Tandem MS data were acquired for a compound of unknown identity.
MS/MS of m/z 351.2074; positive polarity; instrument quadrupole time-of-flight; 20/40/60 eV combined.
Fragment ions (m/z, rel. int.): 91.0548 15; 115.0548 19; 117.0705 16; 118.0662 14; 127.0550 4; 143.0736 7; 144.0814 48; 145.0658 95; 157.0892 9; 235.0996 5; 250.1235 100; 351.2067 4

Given [M+H]+, one obtains M = 351.2074 - 1.0073 = 350.2001 Da.
33 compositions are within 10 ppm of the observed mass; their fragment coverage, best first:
C22H26N2O2 +2.0 ppm, 100%
C15H23FN8O +6.4 ppm, 98%
C18H22N8 +9.7 ppm, 71%
C19H27FN2O3 -1.3 ppm, 68%
C17H27ClN6 +4.4 ppm, 68%
Formula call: C22H26N2O2 | +2.0 ppm | RDBE 11
So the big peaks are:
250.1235 C17H16NO+, loss of C5H11NO
145.0658 C10H9O+, loss of C12H18N2O
144.0814 C10H10N+, loss of C12H17NO2
118.0662 C8H8N+, loss of C14H19NO2
117.0705 C9H9+, loss of C13H18N2O2
115.0548 C9H7+, loss of C13H20N2O2
91.0548 C7H7+, loss of C15H20N2O2; benzyl/tropylium
Proposed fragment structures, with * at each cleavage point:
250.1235 *Cc1ccccc1NCC1=Cc2ccccc2OC1
145.0658 *CC1=Cc2ccccc2OC1
118.0662 *CNc1ccccc1C*
91.0548 *Cc1ccccc1*
What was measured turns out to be c1cccc2c1C=C(CNc1ccccc1CN1CCC(O)CC1)CO2, i.e. C22H26N2O2.
